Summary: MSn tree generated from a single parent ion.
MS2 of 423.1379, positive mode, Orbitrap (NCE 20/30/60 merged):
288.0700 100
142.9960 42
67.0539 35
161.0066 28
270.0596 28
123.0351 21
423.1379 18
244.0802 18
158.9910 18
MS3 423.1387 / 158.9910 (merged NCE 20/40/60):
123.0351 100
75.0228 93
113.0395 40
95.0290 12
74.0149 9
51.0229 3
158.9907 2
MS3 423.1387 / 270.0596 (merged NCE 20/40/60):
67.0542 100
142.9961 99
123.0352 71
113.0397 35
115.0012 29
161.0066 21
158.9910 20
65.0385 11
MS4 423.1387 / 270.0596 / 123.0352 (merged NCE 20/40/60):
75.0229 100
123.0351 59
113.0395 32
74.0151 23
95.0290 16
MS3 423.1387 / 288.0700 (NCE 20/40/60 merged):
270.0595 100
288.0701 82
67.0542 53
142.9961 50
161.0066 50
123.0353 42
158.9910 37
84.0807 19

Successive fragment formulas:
C20H24FN2O5S+, minus C14H20N2O3 gives C6H4FO2S+
C20H24FN2O5S+, minus C8H11NO2 gives C12H13FNO3S+
{"adduct": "[M+H]+", "formula": "C20H23FN2O5S", "smiles": "COc1cccc(NC(=O)N2CCC(S(=O)(=O)c3ccc(F)cc3)CC2)c1OC"}
